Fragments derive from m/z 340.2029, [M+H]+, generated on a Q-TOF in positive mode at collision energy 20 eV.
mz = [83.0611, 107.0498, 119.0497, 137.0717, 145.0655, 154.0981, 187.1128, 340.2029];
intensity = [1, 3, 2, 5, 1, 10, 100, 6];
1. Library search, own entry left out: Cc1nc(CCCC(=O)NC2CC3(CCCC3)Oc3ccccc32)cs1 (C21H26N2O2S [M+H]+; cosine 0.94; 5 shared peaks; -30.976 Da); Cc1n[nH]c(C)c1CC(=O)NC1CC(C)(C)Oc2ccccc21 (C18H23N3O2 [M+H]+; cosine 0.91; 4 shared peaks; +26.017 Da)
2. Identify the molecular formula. C20H25N3O2
3. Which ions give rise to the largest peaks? 187.1128 C13H15O+; 154.0981 C7H12N3O+; 137.0717 C7H9N2O+; 107.0498 C7H7O+
4. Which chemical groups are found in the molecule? amide; benzene ring; pyrazole
5. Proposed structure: Cc1cnn(CCC(=O)NC2CC3(CCCC3)Oc3ccccc32)c1
6. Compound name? N-{3,4-dihydrospiro[1-benzopyran-2,1'-cyclopentan]-4-yl}-3-(4-methyl-1H-pyrazol-1-yl)propanamide
